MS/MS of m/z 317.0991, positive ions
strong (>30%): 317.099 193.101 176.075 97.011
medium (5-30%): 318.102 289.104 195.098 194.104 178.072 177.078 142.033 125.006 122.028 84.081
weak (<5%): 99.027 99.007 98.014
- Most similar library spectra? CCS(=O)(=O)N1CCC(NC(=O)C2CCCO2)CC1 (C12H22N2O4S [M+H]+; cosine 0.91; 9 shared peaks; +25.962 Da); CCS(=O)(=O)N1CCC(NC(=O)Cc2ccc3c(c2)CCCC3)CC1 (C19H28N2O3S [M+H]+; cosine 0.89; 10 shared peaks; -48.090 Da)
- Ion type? [M+H]+
- Give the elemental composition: C13H20N2O3S2
- Which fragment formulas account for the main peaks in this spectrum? 193.101 C7H17N2O2S+; 176.075 C7H14NO2S+; 125.006 C6H5OS+; 122.028 C3H8NO2S+; 97.011 C5H5S+
- What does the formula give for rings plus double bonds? 5
- Top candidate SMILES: CCS(=O)(=O)N1CCC(NC(=O)Cc2cccs2)CC1
- Instrument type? Bruker timsTOF Pro 2
- Collision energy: 20 eV
- Collision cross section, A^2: 167.3
